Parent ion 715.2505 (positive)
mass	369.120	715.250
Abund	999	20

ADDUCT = [2M+Na]+
FORMULA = C16H18F4N2O2
INSTRUMENT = Bruker timsTOF Pro 2
COLLISION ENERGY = 20 eV
CCS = 243.8
